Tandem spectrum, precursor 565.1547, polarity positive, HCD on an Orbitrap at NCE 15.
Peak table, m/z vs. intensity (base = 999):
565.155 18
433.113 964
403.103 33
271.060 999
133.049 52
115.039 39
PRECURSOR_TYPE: [M+H]+. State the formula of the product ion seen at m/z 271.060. C15H11O5+. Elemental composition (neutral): C26H28O14. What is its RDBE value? 13. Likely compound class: Phenylpropanoids and polyketides > Isoflavonoids > Isoflavonoid O-glycosides. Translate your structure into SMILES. O=c1c(-c2ccc(O)cc2)coc2cc(OC3OC(COC4OCC(O)(CO)C4O)C(O)C(O)C3O)cc(O)c12. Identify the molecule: Ambocin. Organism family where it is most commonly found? Fabaceae.
